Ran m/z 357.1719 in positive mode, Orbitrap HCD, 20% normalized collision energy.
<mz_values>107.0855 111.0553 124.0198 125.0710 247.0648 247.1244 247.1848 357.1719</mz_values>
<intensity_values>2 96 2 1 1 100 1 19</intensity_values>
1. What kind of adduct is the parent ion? [M+H]+
2. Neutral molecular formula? C19H21FN4O2
3. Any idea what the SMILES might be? Cc1cnc(OCC23CCCC2CN(C(=O)c2ccncc2F)C3)nc1
